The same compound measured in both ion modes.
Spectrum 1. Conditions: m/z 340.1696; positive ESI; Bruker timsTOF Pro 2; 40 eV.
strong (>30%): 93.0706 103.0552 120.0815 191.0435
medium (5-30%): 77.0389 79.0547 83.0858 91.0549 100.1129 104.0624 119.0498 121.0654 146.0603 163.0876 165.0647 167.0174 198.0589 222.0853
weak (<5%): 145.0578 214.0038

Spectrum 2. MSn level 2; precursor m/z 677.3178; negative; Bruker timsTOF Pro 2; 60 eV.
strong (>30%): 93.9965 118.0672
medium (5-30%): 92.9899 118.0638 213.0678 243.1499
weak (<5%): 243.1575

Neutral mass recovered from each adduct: 339.1623 from 340.1696 as [M+H]+, 339.1625 from 677.3178 as [2M-H]-.
{"formula": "C16H25N3O3S", "fragments": "from the [M+H]+ precursor, 146.0603 C9H8NO+; 120.0815 C8H10N+; 104.0624 C8H8+; 103.0552 C8H7+; 93.0706 C7H9+", "smiles": "CNS(=O)(=O)Cc1ccc(CNC(=O)NC2CCCCC2)cc1", "name": "1-cyclohexyl-3-({4-[(methylsulfamoyl)methyl]phenyl}methyl)urea"}
